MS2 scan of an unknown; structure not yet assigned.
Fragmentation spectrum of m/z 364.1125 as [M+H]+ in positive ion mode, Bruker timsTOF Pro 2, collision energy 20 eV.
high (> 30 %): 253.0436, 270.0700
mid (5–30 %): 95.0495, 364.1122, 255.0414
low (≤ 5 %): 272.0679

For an [M+H]+ ion, the uncharged species has mass 364.1125 - 1.0073 = 363.1052 Da.
105 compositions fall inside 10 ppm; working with C20H17N3O2S (+3.0 ppm; RDBE 14).
The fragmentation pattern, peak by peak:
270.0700 C14H12N3OS+, loss of C6H6O
253.0436 C14H9N2OS+, loss of C6H9NO
95.0495 C6H7O+, loss of C14H11N3OS
Conclusion: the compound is c1cccc(-n2cc(C(=O)NCCc3ccco3)c(-c3cccs3)n2)c1, formula C20H17N3O2S.
